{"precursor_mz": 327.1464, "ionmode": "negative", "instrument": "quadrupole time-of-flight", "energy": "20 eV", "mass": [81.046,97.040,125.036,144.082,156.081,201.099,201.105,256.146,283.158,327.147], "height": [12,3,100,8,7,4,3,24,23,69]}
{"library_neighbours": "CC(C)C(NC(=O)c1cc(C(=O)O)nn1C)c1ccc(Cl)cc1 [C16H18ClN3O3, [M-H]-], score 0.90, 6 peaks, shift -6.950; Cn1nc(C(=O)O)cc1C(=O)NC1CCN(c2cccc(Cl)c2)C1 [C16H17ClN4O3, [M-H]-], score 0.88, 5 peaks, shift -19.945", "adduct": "[M-H]-", "neutral_mass": "328.1535", "formula": "C17H20N4O3", "smiles": "Cn1nc(C(=O)O)cc1C(=O)NCCC1CCc2ccccc2N1"}
